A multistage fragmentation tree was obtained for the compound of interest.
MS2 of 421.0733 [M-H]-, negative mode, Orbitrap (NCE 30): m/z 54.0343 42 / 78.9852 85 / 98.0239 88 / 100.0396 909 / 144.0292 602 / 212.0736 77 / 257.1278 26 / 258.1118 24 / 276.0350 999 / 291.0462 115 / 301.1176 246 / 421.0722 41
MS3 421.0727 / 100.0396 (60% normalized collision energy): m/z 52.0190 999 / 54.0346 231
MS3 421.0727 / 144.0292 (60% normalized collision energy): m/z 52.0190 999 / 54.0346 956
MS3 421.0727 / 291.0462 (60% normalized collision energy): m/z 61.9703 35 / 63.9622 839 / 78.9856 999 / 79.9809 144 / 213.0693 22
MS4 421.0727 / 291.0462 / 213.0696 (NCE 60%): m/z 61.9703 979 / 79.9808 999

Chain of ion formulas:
C15H21N2O8S2-, minus C11H15NO6S2 gives C4H6NO2-
C15H21N2O8S2-, minus C10H15NO4S2 gives C5H6NO4-
C15H21N2O8S2-, minus C5H6O4 gives C10H15N2O4S2-, minus CH2O2S gives C9H13N2O2S-
- Top-ranked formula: C15H22N2O8S2
- Canonical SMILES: Cc1ccc(S(=O)(=O)NC(CCC(=O)O)C(=O)O)c(C)c1N(C)S(C)(=O)=O
